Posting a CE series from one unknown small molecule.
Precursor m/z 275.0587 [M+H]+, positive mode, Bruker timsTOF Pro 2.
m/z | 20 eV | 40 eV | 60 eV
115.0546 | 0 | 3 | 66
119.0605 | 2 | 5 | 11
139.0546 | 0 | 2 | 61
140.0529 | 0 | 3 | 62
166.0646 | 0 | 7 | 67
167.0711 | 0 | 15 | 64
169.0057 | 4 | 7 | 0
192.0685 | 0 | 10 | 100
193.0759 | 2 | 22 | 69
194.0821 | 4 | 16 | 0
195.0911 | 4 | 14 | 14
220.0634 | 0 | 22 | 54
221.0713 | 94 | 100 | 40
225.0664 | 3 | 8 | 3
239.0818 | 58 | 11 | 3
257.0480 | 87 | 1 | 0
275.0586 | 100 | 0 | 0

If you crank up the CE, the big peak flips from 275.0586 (C14H12ClN2O2+) to 192.0685 (C13H8N2+).
{"fragments": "257.0480 C14H10ClN2O+, 239.0818 C14H11N2O2+, 221.0713 C14H9N2O+, 220.0634 C14H8N2O+, 195.0911 C13H11N2+, 193.0759 C13H9N2+, 192.0685 C13H8N2+, 119.0605 C7H7N2+", "formula": "C14H11ClN2O2", "smiles": "CC(=Cc1cccc(C(=O)O)c1Cl)c1cnccn1"}
